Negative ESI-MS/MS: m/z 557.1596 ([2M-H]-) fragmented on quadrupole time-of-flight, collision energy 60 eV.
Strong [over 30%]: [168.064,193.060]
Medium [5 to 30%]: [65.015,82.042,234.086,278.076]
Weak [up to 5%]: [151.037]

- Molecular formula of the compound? C10H12F3N3O3
- Which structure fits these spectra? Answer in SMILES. CC(C)(CC(=O)Nc1cc(C(=O)O)[nH]n1)C(F)(F)F
